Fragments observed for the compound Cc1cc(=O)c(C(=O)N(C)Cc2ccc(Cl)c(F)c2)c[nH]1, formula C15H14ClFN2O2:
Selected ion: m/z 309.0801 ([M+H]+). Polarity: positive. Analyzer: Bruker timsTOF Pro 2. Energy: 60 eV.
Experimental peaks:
strong (>30%): 107.030 143.006
medium (5-30%): 80.050 83.029 92.050 108.038 116.990 136.040
weak (<5%): 67.018 122.061 122.999
CCS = 170.8
